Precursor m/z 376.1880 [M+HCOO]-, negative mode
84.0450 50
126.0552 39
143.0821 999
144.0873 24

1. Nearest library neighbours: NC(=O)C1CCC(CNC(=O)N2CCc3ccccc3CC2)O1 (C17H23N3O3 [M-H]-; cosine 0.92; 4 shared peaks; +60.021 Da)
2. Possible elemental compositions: C18H25N3O3 (+0.6 ppm), C16H22FN7 (-6.9 ppm), C10H26FN5O6 (+9.3 ppm); 23 CHNOPSFCl formulas within 10 ppm
3. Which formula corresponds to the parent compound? C18H25N3O3
4. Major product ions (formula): 143.0821 C6H11N2O2-; 126.0552 C6H8NO2-; 84.0450 C4H6NO-
5. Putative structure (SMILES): C(=O)(NCC1CCC(C(N)=O)O1)NC1CCCC1c1ccccc1
6. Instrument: Bruker timsTOF Pro 2
7. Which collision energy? 40 eV
8. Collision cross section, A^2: 186.2
